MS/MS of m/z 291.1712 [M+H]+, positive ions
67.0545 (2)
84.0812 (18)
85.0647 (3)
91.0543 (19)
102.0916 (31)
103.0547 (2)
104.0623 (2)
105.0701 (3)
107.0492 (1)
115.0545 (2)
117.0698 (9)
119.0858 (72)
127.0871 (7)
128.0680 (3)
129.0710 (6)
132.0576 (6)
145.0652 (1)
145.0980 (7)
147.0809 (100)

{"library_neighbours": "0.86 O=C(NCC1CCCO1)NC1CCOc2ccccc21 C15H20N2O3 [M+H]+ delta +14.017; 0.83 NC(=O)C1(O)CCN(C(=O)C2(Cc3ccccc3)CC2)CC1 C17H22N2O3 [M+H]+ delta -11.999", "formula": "C16H22N2O3", "precursor_ion": "C16H23N2O3+", "fragments": "147.0809 C10H11O+, 119.0858 C9H11+, 102.0916 C5H12NO+, 91.0543 C7H7+, 84.0812 C5H10N+", "rdbe": "7", "smiles": "Cc1cccc2c1OCCC2NC(=O)N1CCCC1CO", "instrument": "Bruker timsTOF Pro 2", "collision_energy": "40 eV", "ccs": "173.7"}
